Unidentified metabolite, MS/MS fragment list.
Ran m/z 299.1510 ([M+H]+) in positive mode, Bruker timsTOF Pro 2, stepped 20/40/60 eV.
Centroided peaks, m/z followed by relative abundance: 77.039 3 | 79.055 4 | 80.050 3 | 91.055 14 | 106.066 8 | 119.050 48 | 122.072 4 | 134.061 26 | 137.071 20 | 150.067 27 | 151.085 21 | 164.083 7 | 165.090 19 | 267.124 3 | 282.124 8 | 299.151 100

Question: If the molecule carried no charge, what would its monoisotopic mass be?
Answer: 298.1430
Question: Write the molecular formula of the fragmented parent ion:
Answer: C16H19N4O2+
Question: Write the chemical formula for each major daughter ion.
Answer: 282.124 C16H16N3O2+, 164.083 C8H10N3O+, 150.067 C7H8N3O+, 137.071 C7H9N2O+, 134.061 C8H8NO+, 119.050 C8H7O+, 106.066 C7H8N+, 91.055 C7H7+
Question: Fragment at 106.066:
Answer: C7H8N+
Question: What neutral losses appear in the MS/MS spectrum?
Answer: H3N (ammonia) to 282.124
Question: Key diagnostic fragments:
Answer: 91.055 = benzyl/tropylium, 77.039 = phenyl
Question: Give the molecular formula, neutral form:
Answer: C16H18N4O2
Question: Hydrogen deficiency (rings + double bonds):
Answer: 10
Question: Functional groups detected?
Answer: amide, methoxy, tertiary amine, benzene ring
Question: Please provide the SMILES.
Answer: COc1cc2c(nn1)CCN(Cc1cccc(C(N)=O)c1)C2
